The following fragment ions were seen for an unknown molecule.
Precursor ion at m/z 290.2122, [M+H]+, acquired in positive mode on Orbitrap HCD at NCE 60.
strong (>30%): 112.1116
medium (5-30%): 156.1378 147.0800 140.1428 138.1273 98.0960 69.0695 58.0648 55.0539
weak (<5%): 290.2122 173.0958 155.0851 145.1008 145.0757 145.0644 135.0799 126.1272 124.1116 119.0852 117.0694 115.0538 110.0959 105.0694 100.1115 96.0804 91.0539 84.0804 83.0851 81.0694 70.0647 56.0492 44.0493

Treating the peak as [M+H]+ leaves a neutral of 290.2122 - 1.0073 = 289.2049 Da.
At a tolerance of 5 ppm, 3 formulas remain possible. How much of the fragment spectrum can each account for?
C11H27N7S +0.2 ppm, 83%
C15H28FNO3 -1.4 ppm, 86%
C18H27NO2 +2.6 ppm, 99%
C18H27NO2 explains the most fragment signal, so it is taken as the formula (+2.6 ppm, 6 rings plus double bonds).
Peak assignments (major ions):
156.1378 C9H18NO+, loss of C9H10O
147.0800 C10H11O+, loss of C8H17NO
140.1428 C9H18N+, loss of C9H10O2
138.1273 C9H16N+, loss of C9H12O2
112.1116 C7H14N+, loss of C11H14O2
98.0960 C6H12N+, loss of C12H16O2
69.0695 C5H9+, loss of C13H19NO2
58.0648 C3H8N+, loss of C15H20O2
55.0539 C4H7+, loss of C14H21NO2
Annotation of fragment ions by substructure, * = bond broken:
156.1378 *CC(O)CN1CCCC(C)C1
147.0800 *COc1ccc2c(c1)CCC2
140.1428 *CC(*)CN1CCCC(C)C1
138.1273 *CC(*)CN1CCCC(C)C1
Verdict: CC1CCCN(CC(O)COc2ccc3c(c2)CCC3)C1 (formula C18H27NO2).
